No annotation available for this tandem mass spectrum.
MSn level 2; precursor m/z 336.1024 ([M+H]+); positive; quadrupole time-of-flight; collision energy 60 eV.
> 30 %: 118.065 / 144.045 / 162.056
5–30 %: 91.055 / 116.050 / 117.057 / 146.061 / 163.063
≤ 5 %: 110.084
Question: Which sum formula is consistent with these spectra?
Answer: C15H17N3O4S
Question: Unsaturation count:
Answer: 9
Question: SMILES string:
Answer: CC(C)c1nc(S(=O)(=O)N2CCc3cc(C(=O)O)ccc32)c[nH]1
Question: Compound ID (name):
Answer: 1-{[2-(propan-2-yl)-1H-imidazol-4-yl]sulfonyl}-2,3-dihydro-1H-indole-5-carboxylic acid
